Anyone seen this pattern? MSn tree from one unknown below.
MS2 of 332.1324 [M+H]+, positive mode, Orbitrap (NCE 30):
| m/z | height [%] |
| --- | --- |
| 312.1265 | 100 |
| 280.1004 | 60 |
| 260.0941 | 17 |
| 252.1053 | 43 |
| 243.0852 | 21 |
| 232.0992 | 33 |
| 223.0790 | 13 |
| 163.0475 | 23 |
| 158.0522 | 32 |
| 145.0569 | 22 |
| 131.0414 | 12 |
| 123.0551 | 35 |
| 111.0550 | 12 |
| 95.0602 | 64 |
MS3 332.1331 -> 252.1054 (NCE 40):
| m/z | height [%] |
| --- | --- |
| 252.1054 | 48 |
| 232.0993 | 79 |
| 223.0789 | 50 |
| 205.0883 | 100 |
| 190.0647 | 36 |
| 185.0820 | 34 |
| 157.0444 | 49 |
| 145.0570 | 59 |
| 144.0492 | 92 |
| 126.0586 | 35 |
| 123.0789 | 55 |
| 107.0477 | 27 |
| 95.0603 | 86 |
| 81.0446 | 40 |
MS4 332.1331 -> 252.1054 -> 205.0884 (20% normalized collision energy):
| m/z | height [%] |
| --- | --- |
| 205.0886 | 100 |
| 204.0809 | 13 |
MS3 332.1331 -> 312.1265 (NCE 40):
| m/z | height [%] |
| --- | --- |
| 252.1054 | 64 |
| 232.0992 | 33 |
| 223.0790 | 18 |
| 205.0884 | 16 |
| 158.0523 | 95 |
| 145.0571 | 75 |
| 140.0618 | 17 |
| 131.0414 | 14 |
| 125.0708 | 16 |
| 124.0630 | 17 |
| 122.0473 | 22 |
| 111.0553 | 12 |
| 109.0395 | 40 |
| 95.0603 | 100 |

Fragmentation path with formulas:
C13H17F3N5O2+ -(C2H5FO2)-> C11H12F2N5+ -(CH2FN)-> C10H10FN4+
C13H17F3N5O2+ -(FH)-> C13H16F2N5O2+
From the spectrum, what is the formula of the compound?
C13H16F3N5O2
Best-matching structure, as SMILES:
Cn1cc(C(OC)C(=O)NCc2cc(C(F)(F)F)nn2C)cn1
